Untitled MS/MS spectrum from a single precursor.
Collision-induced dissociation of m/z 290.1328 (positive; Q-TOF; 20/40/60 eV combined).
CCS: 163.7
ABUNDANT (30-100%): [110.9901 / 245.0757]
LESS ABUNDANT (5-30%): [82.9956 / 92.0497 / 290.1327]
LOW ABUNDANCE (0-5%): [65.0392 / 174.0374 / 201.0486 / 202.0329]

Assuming [M+H]+, subtracting the adduct gives 290.1328 - 1.0073 = 289.1255 Da for the neutral.
Elemental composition C15H19N3OS (+2.2 ppm, RDBE 8), picked from 27 formulas within 10 ppm.
Assign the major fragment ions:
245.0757 C13H13N2OS+, loss of dimethylamine or ethylamine (C2H7N)
201.0486 C11H9N2S+, loss of C4H11NO
110.9901 C5H3OS+, loss of C10H17N3
92.0497 C6H6N+, loss of C9H14N2OS
82.9956 C4H3S+, loss of C11H17N3O
Portions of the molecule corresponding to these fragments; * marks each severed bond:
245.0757 *CCN(Cc1ccccn1)C(=O)c1ccsc1
110.9901 *C(=O)c1ccsc1
92.0497 *Cc1ccccn1
82.9956 *c1ccsc1
We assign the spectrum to N-[2-(dimethylamino)ethyl]-N-[(pyridin-2-yl)methyl]thiophene-3-carboxamide, formula C15H19N3OS, SMILES CN(C)CCN(Cc1ccccn1)C(=O)c1ccsc1.
